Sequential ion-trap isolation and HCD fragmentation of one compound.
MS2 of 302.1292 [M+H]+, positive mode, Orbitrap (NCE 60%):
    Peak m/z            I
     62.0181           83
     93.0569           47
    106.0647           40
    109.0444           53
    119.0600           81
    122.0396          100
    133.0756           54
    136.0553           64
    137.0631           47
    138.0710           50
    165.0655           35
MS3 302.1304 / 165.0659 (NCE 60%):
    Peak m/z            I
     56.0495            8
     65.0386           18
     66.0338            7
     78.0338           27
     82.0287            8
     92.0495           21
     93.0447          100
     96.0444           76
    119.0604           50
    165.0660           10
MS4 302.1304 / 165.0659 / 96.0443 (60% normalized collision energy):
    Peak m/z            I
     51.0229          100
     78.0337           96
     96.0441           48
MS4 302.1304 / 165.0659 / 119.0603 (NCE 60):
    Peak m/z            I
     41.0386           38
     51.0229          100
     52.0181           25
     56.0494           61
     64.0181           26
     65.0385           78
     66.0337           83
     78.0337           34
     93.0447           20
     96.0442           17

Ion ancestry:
C16H17FN3O2+, minus C8H8FN gives C8H9N2O2+, minus C3H3NO gives C5H6NO+
C16H17FN3O2+, minus C8H8FN gives C8H9N2O2+, minus CH2O2 gives C7H7N2+
formula: C16H16FN3O2
smiles: O=C(O)c1cccc(N2CCN(c3ccc(F)cc3)CC2)n1
